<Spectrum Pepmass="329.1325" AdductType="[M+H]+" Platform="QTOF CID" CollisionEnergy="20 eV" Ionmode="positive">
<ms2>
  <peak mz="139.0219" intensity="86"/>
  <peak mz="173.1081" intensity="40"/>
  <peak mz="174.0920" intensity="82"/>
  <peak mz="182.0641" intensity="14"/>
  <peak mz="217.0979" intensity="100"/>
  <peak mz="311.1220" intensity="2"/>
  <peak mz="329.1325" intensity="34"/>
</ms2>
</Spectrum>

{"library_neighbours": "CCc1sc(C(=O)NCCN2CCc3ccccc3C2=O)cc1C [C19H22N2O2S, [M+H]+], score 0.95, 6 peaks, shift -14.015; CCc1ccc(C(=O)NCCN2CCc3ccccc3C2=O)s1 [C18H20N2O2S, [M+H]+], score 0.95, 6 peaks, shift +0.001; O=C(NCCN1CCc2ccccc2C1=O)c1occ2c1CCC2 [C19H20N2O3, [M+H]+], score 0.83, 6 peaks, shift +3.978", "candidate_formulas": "C12H26Cl2N4S (-0.9 ppm), C12H19F3N2O5 (+1.9 ppm), C18H20N2O2S (+2.1 ppm), C10H24N4O4S2 (+4.0 ppm); 60 CHNOPSFCl formulas within 10 ppm", "formula": "C18H20N2O2S", "fragments": "217.0979 C12H13N2O2+, 182.0641 C9H12NOS+, 174.0920 C11H12NO+, 173.1081 C11H13N2+, 139.0219 C7H7OS+", "smiles": "Cc1cc(C(=O)NCCN2CCc3ccccc3C2=O)sc1C"}
